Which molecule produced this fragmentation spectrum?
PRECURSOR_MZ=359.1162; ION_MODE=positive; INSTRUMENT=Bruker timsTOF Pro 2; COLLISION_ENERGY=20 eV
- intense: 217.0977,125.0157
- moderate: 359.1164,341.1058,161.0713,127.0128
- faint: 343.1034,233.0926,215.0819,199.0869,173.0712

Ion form [M+H]+; neutral M computed as 359.1162 - 1.0073 = 358.1089.
Searched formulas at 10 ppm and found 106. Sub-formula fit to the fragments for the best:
C14H16F2N4O5 +0.1 ppm, 98%
C19H19ClN2O3 +1.4 ppm, 98%
C18H19N2O4P +1.9 ppm, 98%
C17H18N4O3S -2.9 ppm, 98%
C17H15FN4O4 +3.3 ppm, 98%
Fragment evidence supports C19H19ClN2O3 and C14H16F2N4O5 equally; accepted formula C19H19ClN2O3 at +1.4 ppm with RDBE 11.
Identify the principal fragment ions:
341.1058 C19H18ClN2O2+, loss of water (H2O)
217.0977 C12H13N2O2+, loss of C7H7ClO
199.0869 C12H11N2O+, loss of C7H9ClO2
173.0712 C10H9N2O+, loss of C9H11ClO2
161.0713 C9H9N2O+, loss of C10H11ClO2
125.0157 C7H6Cl+, loss of C12H14N2O3; chlorobenzyl
Fragment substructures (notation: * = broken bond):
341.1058 *C(COCc1ccccc1Cl)Cn1nc(C)c2ccccc2c1=O
217.0977 *CC(O)Cn1nc(C)c2ccccc2c1=O
199.0869 *CC(*)Cn1nc(C)c2ccccc2c1=O
173.0712 *Cn1nc(C)c2ccccc2c1=O
Assigned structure Cc1nn(CC(O)COCc2ccccc2Cl)c(=O)c2ccccc12; molecular formula C19H19ClN2O3.
